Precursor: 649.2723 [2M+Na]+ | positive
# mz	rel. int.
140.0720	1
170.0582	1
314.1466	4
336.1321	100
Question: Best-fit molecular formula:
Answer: C17H19N3O3
Question: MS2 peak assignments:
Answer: 336.1321 C17H19N3NaO3+
Question: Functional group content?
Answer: amide, methoxy, benzene ring, pyridine, pyrrolidine
Question: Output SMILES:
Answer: C1C(OC)CN(C(=O)c2cccc3ccc(C)nc23)C1C(N)=O
Question: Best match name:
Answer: (2S,4S)-4-methoxy-1-(2-methylquinoline-8-carbonyl)pyrrolidine-2-carboxamide
Question: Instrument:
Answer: Bruker timsTOF Pro 2
Question: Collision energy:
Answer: 20/40/60 eV combined
Question: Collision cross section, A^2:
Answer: 242.2
